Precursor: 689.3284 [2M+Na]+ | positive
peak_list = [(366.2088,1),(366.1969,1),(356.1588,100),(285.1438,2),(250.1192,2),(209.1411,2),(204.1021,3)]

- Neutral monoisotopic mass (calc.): 333.1689
- What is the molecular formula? C17H23N3O4
- Identify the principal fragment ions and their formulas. 356.1588 C17H23N3NaO4+, 204.1021 C12H14NO2+
- Annotated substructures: amide; benzene ring; morpholine
- Propose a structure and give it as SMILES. CC(C)(C)C(=O)Nc1cccc(C(=O)N2CCOC(C(N)=O)C2)c1
- MS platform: Bruker timsTOF Pro 2
- Collision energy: 60 eV
- CCS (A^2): 249.7
